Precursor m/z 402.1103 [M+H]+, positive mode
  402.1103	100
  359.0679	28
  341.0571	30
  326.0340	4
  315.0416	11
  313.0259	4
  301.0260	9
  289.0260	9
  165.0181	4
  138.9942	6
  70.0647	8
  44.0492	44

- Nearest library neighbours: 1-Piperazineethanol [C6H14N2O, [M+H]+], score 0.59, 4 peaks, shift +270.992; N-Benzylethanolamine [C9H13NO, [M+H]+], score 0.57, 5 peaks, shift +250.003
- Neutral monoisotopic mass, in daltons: 401.1030
- Which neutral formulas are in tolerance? C21H20ClNO5 (+0.1 ppm), C18H22F2NO3PS (+1.0 ppm), C14H26Cl2N3O4P (-1.9 ppm), C10H21FN7O5PS (-4.1 ppm), C13H17FN7O5P (+4.3 ppm); 90 CHNOPSFCl formulas within 5 ppm
- Which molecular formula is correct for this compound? C21H20ClNO5
- Which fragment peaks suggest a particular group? 70.0647 = pyrrolinium (proline/pyrrolidine immonium)
- What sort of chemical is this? Flavones
- Functional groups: phenol, alcohol, tertiary amine, benzene ring, pyrrolidine, aryl chloride
- Annotated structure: CN1CCC(c2c(O)cc(O)c3c(=O)cc(-c4ccccc4Cl)oc23)C1CO
- Name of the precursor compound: riviciclib
- MS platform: Orbitrap ID-X, MSn scans merged into one pseudo-MS2
- Which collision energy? stepped or merged NCE 20/40/45/60
